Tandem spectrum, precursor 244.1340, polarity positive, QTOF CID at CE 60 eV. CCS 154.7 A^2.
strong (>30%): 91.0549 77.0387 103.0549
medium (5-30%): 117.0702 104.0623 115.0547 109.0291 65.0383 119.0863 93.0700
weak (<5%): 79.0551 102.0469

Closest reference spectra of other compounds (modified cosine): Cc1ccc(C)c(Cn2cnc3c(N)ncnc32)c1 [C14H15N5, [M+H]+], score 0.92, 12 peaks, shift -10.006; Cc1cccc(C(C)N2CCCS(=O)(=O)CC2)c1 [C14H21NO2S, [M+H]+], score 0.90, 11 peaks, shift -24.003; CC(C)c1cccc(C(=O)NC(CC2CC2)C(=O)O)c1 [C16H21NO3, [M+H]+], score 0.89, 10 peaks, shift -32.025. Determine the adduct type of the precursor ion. [M+H]+. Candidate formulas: C8H17N7S (+0.4 ppm), C10H20F3NS (-0.5 ppm), C12H18FNO3 (-1.4 ppm), C7H19ClFN5O (+2.1 ppm), C15H17NO2 (+3.3 ppm); 10 CHNOPSFCl formulas within 10 ppm. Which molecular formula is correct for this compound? C15H17NO2. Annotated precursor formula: C15H18NO2+. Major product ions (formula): 103.0549 C8H7+, 91.0549 C7H7+, 77.0387 C6H5+. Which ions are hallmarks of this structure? 91.0549 = benzyl/tropylium, 77.0387 = phenyl. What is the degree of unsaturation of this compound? 8. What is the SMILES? Cc1occc1C(=O)NC(C)c1ccccc1C.
